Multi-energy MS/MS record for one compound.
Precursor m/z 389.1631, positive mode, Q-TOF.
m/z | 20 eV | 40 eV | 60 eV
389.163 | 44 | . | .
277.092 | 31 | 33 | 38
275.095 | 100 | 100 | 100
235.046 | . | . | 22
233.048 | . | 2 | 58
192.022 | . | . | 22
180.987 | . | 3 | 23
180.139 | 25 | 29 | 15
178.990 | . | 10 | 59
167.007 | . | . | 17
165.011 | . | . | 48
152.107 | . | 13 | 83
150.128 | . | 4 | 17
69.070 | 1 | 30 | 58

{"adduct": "[M+H]+", "formula": "C21H25ClN2O3", "smiles": "CN(CC1CCCN1C(=O)C1(C)CCC1)C(=O)c1cc2cccc(Cl)c2o1"}
